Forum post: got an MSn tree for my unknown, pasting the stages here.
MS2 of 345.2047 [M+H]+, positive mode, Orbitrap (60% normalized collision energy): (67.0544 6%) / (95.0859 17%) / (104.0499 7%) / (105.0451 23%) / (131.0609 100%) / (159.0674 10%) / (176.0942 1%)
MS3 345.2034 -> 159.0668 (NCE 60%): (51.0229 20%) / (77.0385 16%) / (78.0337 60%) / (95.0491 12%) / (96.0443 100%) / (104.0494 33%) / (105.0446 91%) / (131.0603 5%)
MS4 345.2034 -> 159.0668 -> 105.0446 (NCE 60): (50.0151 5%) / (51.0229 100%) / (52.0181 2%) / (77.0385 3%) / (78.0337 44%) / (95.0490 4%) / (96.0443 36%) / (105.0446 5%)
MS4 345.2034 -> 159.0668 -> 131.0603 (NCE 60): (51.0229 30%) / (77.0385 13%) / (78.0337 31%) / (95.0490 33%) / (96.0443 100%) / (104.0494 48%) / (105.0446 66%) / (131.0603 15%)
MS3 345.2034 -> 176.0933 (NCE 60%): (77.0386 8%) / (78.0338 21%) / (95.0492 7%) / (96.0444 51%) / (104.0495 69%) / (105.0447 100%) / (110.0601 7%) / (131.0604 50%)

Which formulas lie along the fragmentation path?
C17H25N6O2+ -(C9H18N2O2)-> C8H7N4+ -(C2H2N2)-> C6H5N2+
C17H25N6O2+ -(C9H18N2O2)-> C8H7N4+ -(N2)-> C8H7N2+
C17H25N6O2+ -(C9H15NO2)-> C8H10N5+
Q: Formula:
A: C17H24N6O2
Q: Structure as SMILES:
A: COCCC1(NC(=O)NCc2nc(-c3ccccn3)n[nH]2)CCCC1
